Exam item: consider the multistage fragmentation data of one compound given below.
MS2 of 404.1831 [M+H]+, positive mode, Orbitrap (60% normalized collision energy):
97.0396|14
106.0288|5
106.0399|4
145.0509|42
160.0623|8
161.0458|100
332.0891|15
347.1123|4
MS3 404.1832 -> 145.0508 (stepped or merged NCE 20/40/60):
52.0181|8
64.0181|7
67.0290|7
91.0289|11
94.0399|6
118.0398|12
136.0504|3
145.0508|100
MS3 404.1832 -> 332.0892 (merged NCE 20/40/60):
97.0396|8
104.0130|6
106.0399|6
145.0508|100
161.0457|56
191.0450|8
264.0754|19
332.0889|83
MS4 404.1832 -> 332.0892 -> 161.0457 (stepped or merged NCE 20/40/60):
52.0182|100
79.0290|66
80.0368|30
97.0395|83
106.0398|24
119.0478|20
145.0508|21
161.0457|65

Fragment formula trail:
C21H22N7O2+ -(C5H12)-> C16H10N7O2+
{"formula": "C21H21N7O2", "smiles": "CCc1cc(-c2nc(-c3cnc4cnccn34)no2)c2c(CC(C)(C)C)noc2n1"}
